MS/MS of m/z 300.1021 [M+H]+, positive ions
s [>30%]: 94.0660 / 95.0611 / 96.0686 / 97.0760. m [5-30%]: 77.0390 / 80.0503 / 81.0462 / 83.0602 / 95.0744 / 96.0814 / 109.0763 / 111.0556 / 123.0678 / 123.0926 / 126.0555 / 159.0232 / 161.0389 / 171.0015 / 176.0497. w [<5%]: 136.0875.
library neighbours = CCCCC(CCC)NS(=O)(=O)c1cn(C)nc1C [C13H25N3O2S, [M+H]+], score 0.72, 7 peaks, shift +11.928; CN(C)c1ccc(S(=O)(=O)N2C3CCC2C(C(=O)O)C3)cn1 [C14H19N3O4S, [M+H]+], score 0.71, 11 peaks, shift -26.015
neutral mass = 299.0940
candidate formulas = C12H23ClFNS2 (+1.3 ppm), C10H22NO5PS (-2.7 ppm), C12H17N3O4S (+2.8 ppm), C10H14FN7OS (-5.5 ppm), C7H18ClN7O2S (+5.7 ppm); 41 CHNOPSFCl formulas within 10 ppm
formula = C12H17N3O4S
fragments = 97.0760 C5H9N2+; 96.0686 C5H8N2+; 94.0660 C6H8N+
smiles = Cc1cnn(C)c1S(=O)(=O)N1CC2(C)CC1(C(=O)O)C2
instrument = Bruker timsTOF Pro 2
collision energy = 40 eV
ccs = 160.6
